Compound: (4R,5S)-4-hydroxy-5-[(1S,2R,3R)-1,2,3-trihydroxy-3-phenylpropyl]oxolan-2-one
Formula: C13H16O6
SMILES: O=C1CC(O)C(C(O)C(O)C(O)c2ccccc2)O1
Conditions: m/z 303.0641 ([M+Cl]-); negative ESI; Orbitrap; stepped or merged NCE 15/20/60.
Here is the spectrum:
59.014 999 C2H3O2-
125.024 835 C6H5O3-
303.062 286
83.014 260 C4H3O2-
165.056 246 C9H9O3-
267.086 200 C13H15O6-
249.076 93 C13H13O5-
55.019 62 C3H3O-
81.034 28 C5H5O-
143.035 24 C6H7O4-
